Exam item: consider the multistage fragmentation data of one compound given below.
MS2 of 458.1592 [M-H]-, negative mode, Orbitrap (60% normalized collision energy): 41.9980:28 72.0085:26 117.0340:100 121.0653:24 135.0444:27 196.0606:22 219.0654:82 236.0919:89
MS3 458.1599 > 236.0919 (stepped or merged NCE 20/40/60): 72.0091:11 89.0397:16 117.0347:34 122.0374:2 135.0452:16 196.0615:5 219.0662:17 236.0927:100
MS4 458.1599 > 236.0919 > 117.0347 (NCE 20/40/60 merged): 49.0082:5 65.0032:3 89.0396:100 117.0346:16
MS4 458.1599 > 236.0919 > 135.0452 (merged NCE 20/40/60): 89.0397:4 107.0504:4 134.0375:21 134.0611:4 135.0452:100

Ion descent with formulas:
C27H24NO6- -(C15H10O2)-> C12H14NO4- -(C4H9NO3)-> C8H5O-
C27H24NO6- -(C15H10O2)-> C12H14NO4- -(C4H7NO2)-> C8H7O2-
formula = C27H25NO6
name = Fmoc-DOPA(acetonide)-OH
smiles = CC1(C)Oc2ccc(CC(NC(=O)OCC3c4ccccc4-c4ccccc43)C(=O)O)cc2O1
